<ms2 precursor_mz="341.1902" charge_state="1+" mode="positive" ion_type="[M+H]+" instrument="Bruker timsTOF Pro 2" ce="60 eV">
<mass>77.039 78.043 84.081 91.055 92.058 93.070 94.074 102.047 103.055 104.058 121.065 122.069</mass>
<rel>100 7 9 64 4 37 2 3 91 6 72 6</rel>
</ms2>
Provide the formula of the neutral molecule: C17H28N2O3S. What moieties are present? phenol, secondary amine, sulfonamide, benzene ring, piperidine. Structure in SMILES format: CC(C)CS(=O)(=O)N1CCC(NC(C)c2cccc(O)c2)CC1.
